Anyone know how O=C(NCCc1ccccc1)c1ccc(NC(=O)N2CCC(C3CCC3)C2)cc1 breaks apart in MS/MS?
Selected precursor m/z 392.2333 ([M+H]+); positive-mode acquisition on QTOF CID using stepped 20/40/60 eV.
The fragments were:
s 30-100%: 146.0243; 392.2341 | m 5-30%: 90.0339; 105.0702; 118.0291; 126.1282; 267.1132; 271.1440 | w 0-5%: 67.0543; 77.0387; 79.0542; 103.0546; 109.1015; 152.1073
